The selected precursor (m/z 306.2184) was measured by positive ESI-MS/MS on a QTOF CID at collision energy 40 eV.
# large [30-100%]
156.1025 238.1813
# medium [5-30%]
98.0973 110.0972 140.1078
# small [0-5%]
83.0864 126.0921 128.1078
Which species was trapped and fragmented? [M+H]+
Exact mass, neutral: 305.2103
What's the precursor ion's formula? C17H28N3O2+
Top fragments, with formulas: 238.1813 C14H24NO2+, 156.1025 C8H14NO2+, 140.1078 C8H14NO+, 110.0972 C7H12N+, 98.0973 C6H12N+, 83.0864 C6H11+
Give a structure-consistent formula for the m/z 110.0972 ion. C7H12N+
Neutral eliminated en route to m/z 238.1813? C3H4N2
Chemical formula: C17H27N3O2
Rings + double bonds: 6
Groups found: amide, piperidine, pyrazole
What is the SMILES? C1CCCCC1OCC(=O)N1CCCCC1Cn1cccn1
